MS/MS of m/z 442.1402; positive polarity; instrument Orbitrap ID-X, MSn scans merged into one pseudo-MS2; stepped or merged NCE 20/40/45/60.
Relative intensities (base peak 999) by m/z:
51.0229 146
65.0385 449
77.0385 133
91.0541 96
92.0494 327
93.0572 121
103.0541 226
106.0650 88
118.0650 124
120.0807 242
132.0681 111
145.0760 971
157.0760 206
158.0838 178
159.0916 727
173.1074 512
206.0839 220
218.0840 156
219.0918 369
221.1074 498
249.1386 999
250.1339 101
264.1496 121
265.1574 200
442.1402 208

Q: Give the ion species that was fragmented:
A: [M+H]+
Q: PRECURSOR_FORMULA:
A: C23H22F2N3O2S+
Q: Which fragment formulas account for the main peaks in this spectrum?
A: 249.1386 C17H17N2+, 221.1074 C15H13N2+, 173.1074 C11H13N2+, 159.0916 C10H11N2+, 145.0760 C9H9N2+
Q: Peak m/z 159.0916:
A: C10H11N2+
Q: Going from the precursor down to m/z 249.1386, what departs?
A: C6H5F2NO2S
Q: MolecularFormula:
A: C23H21F2N3O2S
Q: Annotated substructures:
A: aniline nitrogen; sulfonamide; benzene ring; imidazole; aryl fluoride
Q: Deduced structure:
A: CCn1c(CCc2ccccc2NS(=O)(=O)c2cc(F)ccc2F)nc2ccccc21
Q: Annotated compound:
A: N-{2-[2-(1-ETHYL-1H-1,3-BENZODIAZOL-2-YL)ETHYL]PHENYL}-2,5-DIFLUOROBENZENE-1-SULFONAMIDE
